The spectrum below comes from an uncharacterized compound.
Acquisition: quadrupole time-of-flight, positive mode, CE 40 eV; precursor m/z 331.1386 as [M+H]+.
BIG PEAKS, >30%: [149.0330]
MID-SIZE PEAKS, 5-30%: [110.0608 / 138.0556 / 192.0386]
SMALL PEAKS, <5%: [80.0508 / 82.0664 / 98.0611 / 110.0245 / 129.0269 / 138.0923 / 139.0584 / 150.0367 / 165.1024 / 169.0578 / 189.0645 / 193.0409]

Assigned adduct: [M+H]+. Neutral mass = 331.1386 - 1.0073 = 330.1313 Da.
Note: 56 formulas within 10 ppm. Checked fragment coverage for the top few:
C10H19N8O3P -1.4 ppm, 100%
C15H21F2N2O2P +1.4 ppm, 100%
C14H17F3N4O2 +2.9 ppm, 100%
Fragment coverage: C14H17F3N4O2 equals C10H19N8O3P. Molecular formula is C14H17F3N4O2 (+2.9 ppm, RDBE 7).
Assign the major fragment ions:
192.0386 C6H5F3N3O+, loss of C8H13NO
149.0330 C5H4F3N2+, loss of C9H14N2O2
138.0556 C7H8NO2+, loss of C7H10F3N3
82.0664 C5H8N+, loss of C9H10F3N3O2
Bond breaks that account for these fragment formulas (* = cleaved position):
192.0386 *C(=O)NCc1nc(C(F)(F)F)c[nH]1
149.0330 *Cc1nc(C(F)(F)F)c[nH]1
138.0556 *CNC(=O)C1(C(*)=O)CCC1
Identification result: N1-cyclopropyl-N'1-{[4-(trifluoromethyl)-1H-imidazol-2-yl]methyl}cyclobutane-1,1-dicarboxamide (C14H17F3N4O2) with SMILES O=C(NCc1nc(C(F)(F)F)c[nH]1)C1(C(=O)NC2CC2)CCC1.
